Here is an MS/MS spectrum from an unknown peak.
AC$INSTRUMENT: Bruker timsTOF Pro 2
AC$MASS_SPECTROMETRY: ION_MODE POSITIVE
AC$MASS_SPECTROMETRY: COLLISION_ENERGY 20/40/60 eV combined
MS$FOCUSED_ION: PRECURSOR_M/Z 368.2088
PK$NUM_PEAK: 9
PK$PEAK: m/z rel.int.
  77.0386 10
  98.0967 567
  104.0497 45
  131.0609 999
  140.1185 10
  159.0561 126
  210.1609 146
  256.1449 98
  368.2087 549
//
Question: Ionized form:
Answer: [M+H]+
Question: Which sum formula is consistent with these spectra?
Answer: C20H25N5O2
Question: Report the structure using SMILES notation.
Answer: CC(C)c1nc(C2CCCCCN2C(=O)Cc2c[nH]c3ncccc23)no1
